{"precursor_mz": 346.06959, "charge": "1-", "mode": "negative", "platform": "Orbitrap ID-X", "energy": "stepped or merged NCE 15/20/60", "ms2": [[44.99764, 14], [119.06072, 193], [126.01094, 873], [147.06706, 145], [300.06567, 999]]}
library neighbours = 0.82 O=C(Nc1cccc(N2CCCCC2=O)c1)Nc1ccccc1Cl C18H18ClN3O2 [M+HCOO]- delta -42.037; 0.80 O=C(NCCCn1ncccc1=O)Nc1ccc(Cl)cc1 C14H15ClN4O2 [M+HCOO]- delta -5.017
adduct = [M+HCOO]-
formula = C14H12ClN5O
fragments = 300.06567 C14H11ClN5O-, 126.01094 C6H5ClN-, 119.06072 C7H7N2-
name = N-(4-chlorophenyl)-N'-(1-methyl-1H-1,2,3-benzotriazol-5-yl)urea
smiles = Cn1nnc2cc(NC(=O)Nc3ccc(Cl)cc3)ccc21
